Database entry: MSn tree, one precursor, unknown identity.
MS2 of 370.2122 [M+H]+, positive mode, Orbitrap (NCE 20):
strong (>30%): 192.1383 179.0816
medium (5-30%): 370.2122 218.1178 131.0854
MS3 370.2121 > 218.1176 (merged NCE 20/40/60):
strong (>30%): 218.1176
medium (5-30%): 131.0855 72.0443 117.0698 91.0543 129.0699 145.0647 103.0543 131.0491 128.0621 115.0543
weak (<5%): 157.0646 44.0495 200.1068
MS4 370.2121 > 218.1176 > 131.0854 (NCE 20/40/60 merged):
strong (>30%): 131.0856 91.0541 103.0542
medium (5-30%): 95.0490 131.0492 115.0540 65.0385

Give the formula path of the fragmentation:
C21H28N3O3+ -(C8H12N2O)-> C13H16NO2+ -(C3H5NO2)-> C10H11+
Formula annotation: C21H27N3O3. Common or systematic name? 2-(2-phenylethyl)-N-[(4,5,6,7-tetrahydro-1,2-benzoxazol-3-yl)methyl]morpholine-4-carboxamide. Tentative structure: O=C(NCc1noc2c1CCCC2)N1CCOC(CCc2ccccc2)C1.
